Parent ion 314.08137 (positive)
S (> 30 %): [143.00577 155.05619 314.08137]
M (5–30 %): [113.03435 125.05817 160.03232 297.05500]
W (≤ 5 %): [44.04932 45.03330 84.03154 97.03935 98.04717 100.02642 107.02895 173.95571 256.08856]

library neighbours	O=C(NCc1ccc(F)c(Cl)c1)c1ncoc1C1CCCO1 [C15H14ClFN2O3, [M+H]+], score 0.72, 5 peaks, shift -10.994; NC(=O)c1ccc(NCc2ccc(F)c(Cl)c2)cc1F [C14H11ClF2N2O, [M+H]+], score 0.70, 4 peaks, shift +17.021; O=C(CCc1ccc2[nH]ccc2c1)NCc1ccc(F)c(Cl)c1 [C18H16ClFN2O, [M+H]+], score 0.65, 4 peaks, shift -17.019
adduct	[M+H]+
formula	C12H13ClFN5O2
smiles	Nc1nonc1C(=O)NCCNCc1c(F)cccc1Cl
name	4-amino-N-{2-[(2-chloro-6-fluorobenzyl)amino]ethyl}-1,2,5-oxadiazole-3-carboxamide
instrument	Orbitrap ID-X
collision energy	stepped or merged NCE 20/30/60
